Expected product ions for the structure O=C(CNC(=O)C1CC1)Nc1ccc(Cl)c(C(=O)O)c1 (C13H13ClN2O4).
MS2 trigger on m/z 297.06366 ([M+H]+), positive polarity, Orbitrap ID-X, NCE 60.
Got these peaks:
(41.03850,80) (69.03312,1000) (86.09629,68) (176.98073,154)
